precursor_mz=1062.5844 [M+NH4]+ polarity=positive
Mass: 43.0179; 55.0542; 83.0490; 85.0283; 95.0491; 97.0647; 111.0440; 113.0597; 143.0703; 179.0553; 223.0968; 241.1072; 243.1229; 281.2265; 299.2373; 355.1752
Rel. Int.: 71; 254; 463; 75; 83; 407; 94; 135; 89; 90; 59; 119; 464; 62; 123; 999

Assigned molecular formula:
C52H84O21
Parent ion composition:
C52H88NO21+
Which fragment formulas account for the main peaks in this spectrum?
355.1752 C18H27O7+; 243.1229 C12H19O5+; 241.1072 C12H17O5+; 113.0597 C6H9O2+; 111.0440 C6H7O2+; 97.0647 C6H9O+; 83.0490 C5H7O+; 55.0542 C4H7+
Identify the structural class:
Lipids and lipid-like molecules > Steroids and steroid derivatives > Steroidal glycosides
Structural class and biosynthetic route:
Terpenoids; Steroids
Write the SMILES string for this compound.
CC=C(C)C(=O)OC1C(C)OC(OC2C(C)OC(OC3CCC4(C)C(=CCC5C4CCC4(C)C(C(C)OC6OC(COC7OC(CO)C(O)C(O)C7O)C(O)C(O)C6O)CCC54O)C3)CC2OC)C(O)C1OC
So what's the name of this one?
Hoodigoside O
Instrument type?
Orbitrap ID-X, MSn scans merged into one pseudo-MS2
CE:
NCE 15/20/40/60 merged
